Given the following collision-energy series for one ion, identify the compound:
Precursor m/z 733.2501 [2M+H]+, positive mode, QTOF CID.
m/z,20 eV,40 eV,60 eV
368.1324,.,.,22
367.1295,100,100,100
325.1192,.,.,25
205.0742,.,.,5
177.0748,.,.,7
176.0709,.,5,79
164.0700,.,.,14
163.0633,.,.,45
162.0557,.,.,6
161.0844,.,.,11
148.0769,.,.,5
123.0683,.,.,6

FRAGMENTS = 367.1295 C20H19N2O5+; 325.1192 C18H17N2O4+; 176.0709 C10H10NO2+
FORMULA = C20H18N2O5
SMILES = c12cc(OC(=O)COc3ccc4c(c3)CCC(=O)N4)ccc1NC(=O)CC2
NAME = 2-oxo-1,2,3,4-tetrahydroquinolin-6-yl 2-[(2-oxo-1,2,3,4-tetrahydroquinolin-6-yl)oxy]acetate
